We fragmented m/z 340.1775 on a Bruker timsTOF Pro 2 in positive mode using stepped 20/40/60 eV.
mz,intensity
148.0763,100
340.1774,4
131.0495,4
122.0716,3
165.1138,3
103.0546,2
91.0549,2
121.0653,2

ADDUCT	[M+H]+
FORMULA	C18H21N5O2
SMILES	C1CNC(C(=O)N2CCN(c3ncccn3)CC2)c2ccccc2O1
